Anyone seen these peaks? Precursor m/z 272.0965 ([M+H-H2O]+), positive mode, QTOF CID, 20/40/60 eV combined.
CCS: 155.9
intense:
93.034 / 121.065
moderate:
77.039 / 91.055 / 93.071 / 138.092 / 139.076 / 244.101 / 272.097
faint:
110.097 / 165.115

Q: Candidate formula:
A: C12H19NO5S
Q: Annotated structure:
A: CC(C(=O)NC1C2CCC(C2)C1C(=O)O)S(C)(=O)=O
